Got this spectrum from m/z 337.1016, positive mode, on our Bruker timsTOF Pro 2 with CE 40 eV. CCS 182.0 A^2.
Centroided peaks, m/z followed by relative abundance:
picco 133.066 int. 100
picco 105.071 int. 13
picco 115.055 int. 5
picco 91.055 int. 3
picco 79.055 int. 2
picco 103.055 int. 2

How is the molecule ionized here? [M+H]+. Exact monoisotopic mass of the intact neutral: 336.0932. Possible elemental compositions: C14H19F3N2S2 (+0.4 ppm), C11H18ClFN6OS (+2.3 ppm), C19H16N2O2S (+3.2 ppm), C13H21O8P (-9.2 ppm); 92 CHNOPSFCl formulas within 10 ppm. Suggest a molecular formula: C19H16N2O2S. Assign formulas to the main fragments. 133.066 C9H9O+, 115.055 C9H7+, 105.071 C8H9+. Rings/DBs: 13. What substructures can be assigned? amide; benzene ring; thiazole. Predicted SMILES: O=C(Nc1nc(-c2ccccc2)cs1)C1OCCc2ccccc21. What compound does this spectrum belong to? N-(4-phenyl-1,3-thiazol-2-yl)-3,4-dihydro-1H-2-benzopyran-1-carboxamide.
